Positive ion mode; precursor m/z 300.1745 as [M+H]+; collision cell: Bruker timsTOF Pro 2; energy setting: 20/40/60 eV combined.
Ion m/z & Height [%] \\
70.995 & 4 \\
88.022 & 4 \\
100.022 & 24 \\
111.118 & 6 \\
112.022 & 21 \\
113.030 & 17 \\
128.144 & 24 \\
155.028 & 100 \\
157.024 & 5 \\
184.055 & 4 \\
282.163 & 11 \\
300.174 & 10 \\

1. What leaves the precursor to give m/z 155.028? C8H19NO
2. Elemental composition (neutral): C14H25N3O2S
3. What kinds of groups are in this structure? alcohol, urea, thiazole
4. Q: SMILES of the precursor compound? Cc1ncc(CNC(=O)NCC(C)(C)C(O)C(C)C)s1
